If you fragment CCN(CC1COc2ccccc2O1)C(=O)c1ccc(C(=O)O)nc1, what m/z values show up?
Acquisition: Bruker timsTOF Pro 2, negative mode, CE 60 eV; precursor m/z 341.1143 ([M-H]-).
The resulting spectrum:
# > 30 %
108.022 [C6H4O2-]	109.030 [C6H5O2-]
# 5–30 %
78.036 [C5H4N-]
CCS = 194.4
